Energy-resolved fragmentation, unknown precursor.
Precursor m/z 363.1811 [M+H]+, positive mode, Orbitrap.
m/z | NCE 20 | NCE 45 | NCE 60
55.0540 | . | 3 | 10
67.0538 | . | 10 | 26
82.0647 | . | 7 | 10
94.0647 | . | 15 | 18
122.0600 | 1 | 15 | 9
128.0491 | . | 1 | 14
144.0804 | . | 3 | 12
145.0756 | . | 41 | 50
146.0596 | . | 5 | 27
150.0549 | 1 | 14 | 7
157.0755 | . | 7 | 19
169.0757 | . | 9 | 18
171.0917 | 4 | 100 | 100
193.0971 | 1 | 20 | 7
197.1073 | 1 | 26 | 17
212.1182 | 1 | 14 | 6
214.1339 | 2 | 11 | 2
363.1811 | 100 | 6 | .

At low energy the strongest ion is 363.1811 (C21H23N4O2+), but at high energy 171.0917 (C11H11N2+) outgrows it.
1. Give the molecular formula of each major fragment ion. 214.1339 C13H16N3+; 212.1182 C13H14N3+; 197.1073 C13H13N2+; 193.0971 C10H13N2O2+; 171.0917 C11H11N2+; 169.0757 C11H9N2+; 157.0755 C10H9N2+; 150.0549 C8H8NO2+
2. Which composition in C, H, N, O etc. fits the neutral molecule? C21H22N4O2
3. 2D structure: O=C(c1onc2c1CCCC2)N1CCN(c2ccc3ccccc3n2)CC1
